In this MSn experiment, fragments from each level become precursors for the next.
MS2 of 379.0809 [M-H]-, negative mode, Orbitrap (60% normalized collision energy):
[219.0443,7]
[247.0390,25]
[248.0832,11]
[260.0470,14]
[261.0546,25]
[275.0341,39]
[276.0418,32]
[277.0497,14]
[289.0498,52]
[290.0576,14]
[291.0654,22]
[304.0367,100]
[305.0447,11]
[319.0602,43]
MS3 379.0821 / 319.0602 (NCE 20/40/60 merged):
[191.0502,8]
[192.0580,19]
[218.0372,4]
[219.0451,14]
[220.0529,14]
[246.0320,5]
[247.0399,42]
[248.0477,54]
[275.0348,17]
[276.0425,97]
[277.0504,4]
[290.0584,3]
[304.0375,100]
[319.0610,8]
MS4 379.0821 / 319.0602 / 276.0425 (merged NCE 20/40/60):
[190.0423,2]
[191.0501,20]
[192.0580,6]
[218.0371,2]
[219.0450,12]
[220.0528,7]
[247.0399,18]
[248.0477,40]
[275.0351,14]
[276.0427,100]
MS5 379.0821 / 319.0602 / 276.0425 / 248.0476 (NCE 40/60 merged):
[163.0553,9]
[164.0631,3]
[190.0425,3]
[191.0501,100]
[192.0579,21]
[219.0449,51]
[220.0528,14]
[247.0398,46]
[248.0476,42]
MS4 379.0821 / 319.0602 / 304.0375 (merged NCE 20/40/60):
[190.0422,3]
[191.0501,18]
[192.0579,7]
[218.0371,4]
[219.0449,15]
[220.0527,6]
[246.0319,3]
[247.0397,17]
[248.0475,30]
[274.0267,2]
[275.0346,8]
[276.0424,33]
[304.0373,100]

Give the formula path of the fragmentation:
C21H15O7-, minus C2H4O2 gives C19H11O5-, minus C2H3O gives C17H8O4-, minus CO gives C16H8O3-
C21H15O7-, minus C2H4O2 gives C19H11O5-, minus CH3 gives C18H8O5-
Q: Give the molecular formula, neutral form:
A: C21H16O7
Q: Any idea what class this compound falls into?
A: Arylnaphthalene lignans
Q: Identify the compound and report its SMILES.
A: COc1cc2c(O)c3c(c(-c4ccc5c(c4)OCO5)c2cc1OC)C(=O)OC3
Q: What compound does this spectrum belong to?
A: Diphyllin
